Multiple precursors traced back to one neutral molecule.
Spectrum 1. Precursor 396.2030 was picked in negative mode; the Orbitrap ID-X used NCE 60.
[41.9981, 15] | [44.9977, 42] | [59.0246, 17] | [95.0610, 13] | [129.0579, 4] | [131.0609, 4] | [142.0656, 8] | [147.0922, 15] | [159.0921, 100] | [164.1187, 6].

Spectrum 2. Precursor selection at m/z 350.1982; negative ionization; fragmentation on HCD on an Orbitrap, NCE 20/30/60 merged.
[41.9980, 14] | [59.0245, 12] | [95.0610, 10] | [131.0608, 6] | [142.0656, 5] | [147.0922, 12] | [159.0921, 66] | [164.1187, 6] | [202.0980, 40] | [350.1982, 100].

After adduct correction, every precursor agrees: 351.2048 from 396.2030 as [M+HCOO]-, 351.2055 from 350.1982 as [M-H]-.
Question: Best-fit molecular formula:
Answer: C20H25N5O
Question: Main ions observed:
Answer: from the [M+HCOO]- precursor, 159.0921 C10H11N2-, 147.0922 C9H11N2-, 95.0610 C5H7N2-, 59.0246 CH3N2O-, 41.9981 CNO-
Question: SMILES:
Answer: [nH]1cc(CCNC(=O)N2CCCC2c2c(C)n[nH]c2C)c2ccccc12
